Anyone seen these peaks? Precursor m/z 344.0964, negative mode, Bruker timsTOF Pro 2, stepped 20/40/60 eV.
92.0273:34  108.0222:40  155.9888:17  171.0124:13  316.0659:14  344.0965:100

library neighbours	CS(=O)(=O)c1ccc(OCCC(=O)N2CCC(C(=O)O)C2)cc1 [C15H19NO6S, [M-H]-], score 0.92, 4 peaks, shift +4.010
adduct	[M-H]-
formula	C18H19NO4S
precursor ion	C18H18NO4S-
groups	amide, sulfone, phenol, benzene ring
smiles	O=C(CS(=O)(=O)c1ccc(O)cc1)NC1(c2ccccc2)CCC1
